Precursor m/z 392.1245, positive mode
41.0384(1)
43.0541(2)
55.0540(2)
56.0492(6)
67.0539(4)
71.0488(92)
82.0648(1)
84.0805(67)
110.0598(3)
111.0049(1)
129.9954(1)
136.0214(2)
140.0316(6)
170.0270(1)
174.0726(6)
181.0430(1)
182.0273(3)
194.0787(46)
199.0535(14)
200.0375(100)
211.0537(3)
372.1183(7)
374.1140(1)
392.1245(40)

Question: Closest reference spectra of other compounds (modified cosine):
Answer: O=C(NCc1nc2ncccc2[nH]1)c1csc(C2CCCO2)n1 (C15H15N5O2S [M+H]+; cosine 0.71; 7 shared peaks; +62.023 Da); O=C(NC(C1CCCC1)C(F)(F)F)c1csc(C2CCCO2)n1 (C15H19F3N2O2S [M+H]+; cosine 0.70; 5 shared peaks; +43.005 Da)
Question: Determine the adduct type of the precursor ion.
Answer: [M+H]+
Question: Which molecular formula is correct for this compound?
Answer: C16H20F3N3O3S
Question: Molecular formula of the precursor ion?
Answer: C16H21F3N3O3S+
Question: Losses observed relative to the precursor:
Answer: FH (hydrogen fluoride) to 372.1183
Question: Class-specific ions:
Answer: 84.0805 = tetrahydropyridinium (piperidine type)
Question: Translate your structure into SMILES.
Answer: O=C(NC1CCN(C(=O)CC(F)(F)F)CC1)c1csc(C2CCCO2)n1
Question: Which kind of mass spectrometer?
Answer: Orbitrap ID-X
Question: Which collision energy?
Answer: stepped or merged NCE 20/30/60
